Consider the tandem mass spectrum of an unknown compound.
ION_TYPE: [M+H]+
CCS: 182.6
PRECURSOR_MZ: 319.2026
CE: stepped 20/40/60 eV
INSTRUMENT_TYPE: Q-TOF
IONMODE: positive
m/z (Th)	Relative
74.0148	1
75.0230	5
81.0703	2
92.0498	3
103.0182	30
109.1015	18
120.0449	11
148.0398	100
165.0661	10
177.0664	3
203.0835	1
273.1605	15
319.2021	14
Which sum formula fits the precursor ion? C18H27N2O3+
Annotate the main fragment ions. 148.0398 C8H6NO2+; 109.1015 C8H13+; 103.0182 C7H3O+
Composition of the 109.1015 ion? C8H13+
Which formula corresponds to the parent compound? C18H26N2O3
Detected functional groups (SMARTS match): amide, benzene ring
Can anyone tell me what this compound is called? N1-(3-ethoxy-2,2-diethylcyclobutyl)benzene-1,4-dicarboxamide
Propose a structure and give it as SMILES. CCOC1CC(NC(=O)c2ccc(C(N)=O)cc2)C1(CC)CC
